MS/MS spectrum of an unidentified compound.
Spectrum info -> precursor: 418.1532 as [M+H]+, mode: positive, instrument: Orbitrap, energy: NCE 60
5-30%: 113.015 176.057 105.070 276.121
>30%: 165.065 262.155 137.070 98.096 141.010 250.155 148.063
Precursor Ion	C21H25ClN3O4+
Fragments	262.155 C14H20N3O2+; 165.065 C8H9N2O2+; 137.070 C7H9N2O+
Formula	C21H24ClN3O4
Rdbe	11
Smiles	CC1CCN(C(=O)c2cc(NC(=O)COc3ccc(Cl)cc3)c(=O)n(C)c2)CC1
